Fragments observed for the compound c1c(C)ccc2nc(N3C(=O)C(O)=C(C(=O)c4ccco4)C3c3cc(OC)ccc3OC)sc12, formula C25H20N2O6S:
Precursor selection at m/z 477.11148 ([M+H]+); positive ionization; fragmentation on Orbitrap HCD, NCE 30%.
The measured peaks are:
81.03299/2%
95.01223/19% [C5H3O2+]
191.02704/4% [C9H7N2OS+]
191.06963/14% [C11H11O3+]
217.08572/10%
261.03274/2% [C12H9N2O3S+]
285.07559/100% [C16H13O5+]
286.08212/3%
311.04755/2% [C16H11N2O3S+]
